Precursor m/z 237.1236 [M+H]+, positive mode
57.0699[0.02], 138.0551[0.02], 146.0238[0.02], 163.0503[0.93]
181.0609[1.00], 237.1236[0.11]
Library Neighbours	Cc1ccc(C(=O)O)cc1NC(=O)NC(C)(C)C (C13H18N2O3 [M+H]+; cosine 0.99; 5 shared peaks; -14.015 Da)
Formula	C12H16N2O3
Smiles	CC(C)(C)NC(=O)Nc1cccc(C(=O)O)c1
Instrument	Orbitrap ID-X
Collision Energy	20% (normalized)
